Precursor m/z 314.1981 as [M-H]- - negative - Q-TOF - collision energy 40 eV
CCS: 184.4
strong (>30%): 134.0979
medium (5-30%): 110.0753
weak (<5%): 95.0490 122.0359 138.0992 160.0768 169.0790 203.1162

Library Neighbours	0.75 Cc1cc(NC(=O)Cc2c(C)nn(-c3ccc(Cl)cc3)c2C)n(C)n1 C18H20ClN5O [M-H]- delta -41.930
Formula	C17H25N5O
Smiles	Cc1cc(C)c(NC(=O)CN(C)Cc2nnc(C)n2C)c(C)c1
